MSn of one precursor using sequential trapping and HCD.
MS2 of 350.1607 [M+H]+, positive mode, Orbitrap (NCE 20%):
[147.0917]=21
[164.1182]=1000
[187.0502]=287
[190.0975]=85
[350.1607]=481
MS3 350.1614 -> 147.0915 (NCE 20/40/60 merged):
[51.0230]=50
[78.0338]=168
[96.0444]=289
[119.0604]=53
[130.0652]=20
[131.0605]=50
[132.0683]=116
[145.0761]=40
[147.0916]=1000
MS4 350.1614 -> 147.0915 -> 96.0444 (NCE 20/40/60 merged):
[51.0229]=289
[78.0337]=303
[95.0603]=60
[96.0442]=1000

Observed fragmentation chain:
C19H20N5O2+ -(C10H9N3O2)-> C9H11N2+
formula: C19H19N5O2
smiles: c1(N2CCC(NC(=O)Cc3n[nH]c(=O)c4ccccc34)C2)ccccn1
